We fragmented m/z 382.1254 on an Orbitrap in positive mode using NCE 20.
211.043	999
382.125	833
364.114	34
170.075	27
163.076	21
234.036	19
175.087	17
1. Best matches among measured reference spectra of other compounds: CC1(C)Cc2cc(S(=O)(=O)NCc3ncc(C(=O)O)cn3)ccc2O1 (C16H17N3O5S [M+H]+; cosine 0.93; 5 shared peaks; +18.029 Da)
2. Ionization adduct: [M+H]+
3. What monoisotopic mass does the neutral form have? 381.1181
4. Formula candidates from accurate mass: C17H23N3O3S2 (+0.1 ppm), C10H25Cl2N5O6 (-0.2 ppm), C13H19F3N5O3P (+1.0 ppm), C11H26Cl2FN5O2S (+3.4 ppm), C11H25FNO10P (-5.0 ppm); 66 CHNOPSFCl formulas within 5 ppm
5. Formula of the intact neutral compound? C17H23N3O3S2
6. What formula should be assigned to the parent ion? C17H24N3O3S2+
7. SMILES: CC1(C)Cc2cc(S(=O)(=O)NCc3nnc(C(C)(C)C)s3)ccc2O1
